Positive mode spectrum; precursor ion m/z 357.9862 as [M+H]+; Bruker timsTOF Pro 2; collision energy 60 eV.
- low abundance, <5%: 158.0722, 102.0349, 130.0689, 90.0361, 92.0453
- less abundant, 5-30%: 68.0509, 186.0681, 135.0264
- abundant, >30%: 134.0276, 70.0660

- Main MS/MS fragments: 134.0276 C4H8NO2S+; 70.0660 C4H8N+; 68.0509 C4H6N+
- Fragment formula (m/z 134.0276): C4H8NO2S+
- What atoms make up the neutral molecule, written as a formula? C12H12BrN3O3S
- Please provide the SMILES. c1cccc(-c2noc(CN3CCCS3(=O)=O)n2)c1Br
